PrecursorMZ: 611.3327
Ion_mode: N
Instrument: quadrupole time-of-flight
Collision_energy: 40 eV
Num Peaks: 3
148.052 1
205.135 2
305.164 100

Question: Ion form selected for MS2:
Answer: [2M-H]-
Question: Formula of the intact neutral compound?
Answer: C15H22N4O3
Question: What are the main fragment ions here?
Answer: 305.164 C15H21N4O3-
Question: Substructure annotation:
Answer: carboxylic acid; amide; piperidine
Question: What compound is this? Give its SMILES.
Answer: C1(c2cn(CC(=O)N3CCCC(CCC(=O)O)C3)nn2)CC1
